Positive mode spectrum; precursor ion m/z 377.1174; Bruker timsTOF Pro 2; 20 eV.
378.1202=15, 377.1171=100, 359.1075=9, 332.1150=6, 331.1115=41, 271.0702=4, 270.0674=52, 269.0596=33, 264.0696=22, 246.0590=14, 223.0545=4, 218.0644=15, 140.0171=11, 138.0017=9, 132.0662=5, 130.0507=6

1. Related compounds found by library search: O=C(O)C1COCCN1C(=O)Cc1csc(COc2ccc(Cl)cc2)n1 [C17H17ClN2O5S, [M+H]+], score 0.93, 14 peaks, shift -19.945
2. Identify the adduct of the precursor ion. [M+H]+
3. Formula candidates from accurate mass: C18H20N2O5S (+2.2 ppm), C13H27Cl2N2O4P (+4.2 ppm), C16H23ClFN2O3P (-4.7 ppm); 135 CHNOPSFCl formulas within 10 ppm
4. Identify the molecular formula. C18H20N2O5S
5. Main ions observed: 331.1115 C17H19N2O3S+, 270.0674 C11H14N2O4S+, 269.0596 C11H13N2O4S+
6. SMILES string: O(Cc1nc(CC(=O)N2CCOCC2C(=O)O)cs1)c1ccc(C)cc1
